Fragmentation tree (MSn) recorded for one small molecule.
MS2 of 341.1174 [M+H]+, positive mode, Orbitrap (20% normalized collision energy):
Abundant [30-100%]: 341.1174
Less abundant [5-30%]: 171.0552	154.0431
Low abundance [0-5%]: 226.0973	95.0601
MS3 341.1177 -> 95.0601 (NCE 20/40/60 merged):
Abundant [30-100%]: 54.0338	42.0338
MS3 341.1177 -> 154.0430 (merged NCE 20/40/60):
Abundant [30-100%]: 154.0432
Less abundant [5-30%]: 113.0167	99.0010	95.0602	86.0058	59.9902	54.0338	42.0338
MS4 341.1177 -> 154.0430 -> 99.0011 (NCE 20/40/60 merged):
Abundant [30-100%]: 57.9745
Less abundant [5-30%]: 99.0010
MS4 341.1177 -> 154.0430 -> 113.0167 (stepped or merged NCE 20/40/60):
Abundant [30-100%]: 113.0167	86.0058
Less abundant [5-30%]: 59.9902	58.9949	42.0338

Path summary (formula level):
C16H17N6OS+ -(C10H9N3O)-> C6H8N3S+ -(C3H5N)-> C3H3N2S+
C16H17N6OS+ -(C10H9N3O)-> C6H8N3S+ -(C2H3N)-> C4H5N2S+
{"formula": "C16H16N6OS", "smiles": "Cc1nnc(N2CC(NC(=O)c3cccc(-n4cccn4)c3)C2)s1"}
